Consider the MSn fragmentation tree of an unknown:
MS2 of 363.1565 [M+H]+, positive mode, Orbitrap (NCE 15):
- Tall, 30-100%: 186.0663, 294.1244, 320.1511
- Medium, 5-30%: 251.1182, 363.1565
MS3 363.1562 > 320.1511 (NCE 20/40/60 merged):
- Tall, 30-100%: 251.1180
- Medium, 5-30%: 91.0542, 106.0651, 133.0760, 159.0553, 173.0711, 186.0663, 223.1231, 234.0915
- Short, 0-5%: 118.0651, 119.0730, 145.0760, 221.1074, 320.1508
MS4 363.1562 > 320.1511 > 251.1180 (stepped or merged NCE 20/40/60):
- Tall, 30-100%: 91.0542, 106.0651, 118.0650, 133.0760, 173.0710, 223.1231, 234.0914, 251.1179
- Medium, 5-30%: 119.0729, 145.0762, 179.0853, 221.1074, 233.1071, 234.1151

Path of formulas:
C19H19N6O2+ -(CHNO)-> C18H18N5O+ -(C2H3N3)-> C16H15N2O+
Q: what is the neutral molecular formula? C19H18N6O2
Report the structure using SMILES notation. NC(=O)N1CCc2cc(NC(=O)c3ccccc3Cn3cncn3)ccc21
